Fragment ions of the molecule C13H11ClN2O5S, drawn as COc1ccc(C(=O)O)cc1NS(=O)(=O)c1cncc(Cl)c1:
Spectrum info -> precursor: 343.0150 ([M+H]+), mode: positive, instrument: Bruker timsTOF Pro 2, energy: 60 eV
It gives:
strong (>30%): 77.039 [C6H5+] 93.058 [C6H7N+] 152.034 [C7H6NO3+] 120.044 [C7H6NO+] 78.035 [C5H4N+] 108.043 [C6H6NO+] 121.052 92.049 [C6H6N+] 121.049 124.042 91.036 125.042 103.044 113.008 137.049 92.029
